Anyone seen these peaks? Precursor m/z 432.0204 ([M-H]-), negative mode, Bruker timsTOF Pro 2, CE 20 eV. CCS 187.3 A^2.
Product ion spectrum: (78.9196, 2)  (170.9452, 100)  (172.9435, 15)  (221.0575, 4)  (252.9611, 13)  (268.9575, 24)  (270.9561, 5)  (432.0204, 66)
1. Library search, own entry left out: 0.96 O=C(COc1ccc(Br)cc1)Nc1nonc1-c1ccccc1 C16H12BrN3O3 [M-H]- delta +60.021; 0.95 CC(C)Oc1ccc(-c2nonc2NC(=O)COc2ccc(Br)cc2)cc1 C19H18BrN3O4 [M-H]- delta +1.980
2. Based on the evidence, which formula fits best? C18H16BrN3O5
3. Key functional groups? amide, methoxy, benzene ring, aryl bromide
4. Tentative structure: COc1ccc(-c2nonc2NC(=O)COc2ccc(Br)cc2)cc1OC
5. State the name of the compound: 2-(4-bromophenoxy)-N-[4-(3,4-dimethoxyphenyl)-1,2,5-oxadiazol-3-yl]acetamide
